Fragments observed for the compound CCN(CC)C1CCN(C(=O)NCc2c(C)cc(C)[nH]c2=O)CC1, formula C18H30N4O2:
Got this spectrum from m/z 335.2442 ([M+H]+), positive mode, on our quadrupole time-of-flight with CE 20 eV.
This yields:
strong (>30%): 136.0764 [C8H10NO+] 157.1707 [C9H21N2+]
medium (5-30%): 179.0821 [C9H11N2O2+] 200.1768 [C10H22N3O+] 335.2458 [C18H31N4O2+]
weak (<5%): 84.0821 [C5H10N+]
CCS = 178.9
